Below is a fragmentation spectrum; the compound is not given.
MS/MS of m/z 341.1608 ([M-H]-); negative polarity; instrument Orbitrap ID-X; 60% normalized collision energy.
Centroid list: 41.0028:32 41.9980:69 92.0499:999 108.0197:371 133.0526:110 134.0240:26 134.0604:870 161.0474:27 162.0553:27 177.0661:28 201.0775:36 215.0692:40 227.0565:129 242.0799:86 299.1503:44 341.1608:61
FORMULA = C18H22N4O3
SMILES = CC(=O)Nc1ccc(C(=O)Nc2cnn(CC3CCOCC3)c2)cc1
